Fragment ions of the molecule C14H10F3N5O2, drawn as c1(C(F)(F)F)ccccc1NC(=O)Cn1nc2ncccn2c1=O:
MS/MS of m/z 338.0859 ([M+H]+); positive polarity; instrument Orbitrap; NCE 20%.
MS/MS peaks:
	96.0554,76
	122.0346,38
	137.0455,33 C5H5N4O+
	149.0456,999 C6H5N4O+
	177.0407,67 C7H5N4O2+
	200.0320,26 C9H5F3NO+
	243.0374,21
	278.0675,62 C14H8N5O2+
	338.0854,174 C14H11F3N5O2+
